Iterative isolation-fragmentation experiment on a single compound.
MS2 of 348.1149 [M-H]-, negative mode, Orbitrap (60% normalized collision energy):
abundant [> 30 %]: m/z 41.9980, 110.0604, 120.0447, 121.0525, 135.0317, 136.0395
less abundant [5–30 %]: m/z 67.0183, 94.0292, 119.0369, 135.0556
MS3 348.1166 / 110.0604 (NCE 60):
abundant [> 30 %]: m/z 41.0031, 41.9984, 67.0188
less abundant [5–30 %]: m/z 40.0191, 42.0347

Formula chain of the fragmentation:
C17H16F2N3O3-, minus C11H8F2N2O2 gives C6H8NO-
formula	C17H17F2N3O3
smiles	CC(C(=O)Nc1cccc(OC(F)F)c1)n1nc2c(cc1=O)CCC2
